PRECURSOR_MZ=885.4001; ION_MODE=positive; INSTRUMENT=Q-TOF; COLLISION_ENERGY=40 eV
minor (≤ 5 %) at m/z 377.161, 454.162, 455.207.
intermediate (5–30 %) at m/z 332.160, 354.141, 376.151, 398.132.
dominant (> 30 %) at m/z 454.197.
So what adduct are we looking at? [2M+Na]+. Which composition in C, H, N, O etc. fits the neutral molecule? C22H29N3O6. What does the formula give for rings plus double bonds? 10. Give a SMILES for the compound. N1(C(=O)OC(C)(C)C)CCCC(NC(=O)c2cc(-c3cc(OC)ccc3OC)on2)C1.
